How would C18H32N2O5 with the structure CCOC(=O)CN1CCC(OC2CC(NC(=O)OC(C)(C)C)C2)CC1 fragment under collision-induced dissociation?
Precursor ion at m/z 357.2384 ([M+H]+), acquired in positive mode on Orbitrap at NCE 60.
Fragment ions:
+++ 30-100%: 142.086 [C7H12NO2+]	96.080 [C6H10N+]	116.070 [C5H10NO2+]	70.065 [C4H8N+]. ++ 5-30%: 170.118 [C9H16NO2+]	114.091 [C6H12NO+]	44.049 [C2H6N+]	98.096 [C6H12N+]	55.054 [C4H7+]	114.055 [C5H8NO2+]	88.039 [C3H6NO2+]	83.073 [C5H9N+].
